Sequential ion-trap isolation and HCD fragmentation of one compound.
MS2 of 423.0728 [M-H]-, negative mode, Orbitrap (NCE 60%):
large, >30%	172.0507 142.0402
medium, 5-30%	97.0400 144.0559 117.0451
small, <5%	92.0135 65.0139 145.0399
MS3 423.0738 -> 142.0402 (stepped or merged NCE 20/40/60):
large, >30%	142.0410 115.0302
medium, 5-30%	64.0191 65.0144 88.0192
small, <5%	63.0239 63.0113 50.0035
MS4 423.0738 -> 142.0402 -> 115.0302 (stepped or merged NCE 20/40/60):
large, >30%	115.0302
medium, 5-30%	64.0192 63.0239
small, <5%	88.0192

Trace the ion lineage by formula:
C18H14F3N4O3S- -(C10H10F3NO3S)-> C8H4N3- -(CHN)-> C7H3N2-
Candidate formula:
C18H15F3N4O3S
SMILES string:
c1cc(S(=O)(=O)NCCn2ccn3nc(-c4ccco4)cc23)ccc1C(F)(F)F
